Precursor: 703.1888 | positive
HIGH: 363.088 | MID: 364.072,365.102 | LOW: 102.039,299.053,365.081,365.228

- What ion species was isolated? [2M+Na]+
- Neutral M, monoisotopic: 340.0994
- Determine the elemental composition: C17H16N4O2S
- Instrument: Bruker timsTOF Pro 2
- CE: 20 eV
- Collision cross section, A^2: 279.8
